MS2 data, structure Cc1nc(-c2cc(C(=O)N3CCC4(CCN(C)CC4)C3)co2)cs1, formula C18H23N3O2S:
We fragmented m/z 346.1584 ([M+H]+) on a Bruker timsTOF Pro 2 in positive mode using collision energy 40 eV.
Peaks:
above 30% of base peak: m/z 192.0124	346.1599
5-30%: m/z 136.0222	138.1287	164.0174
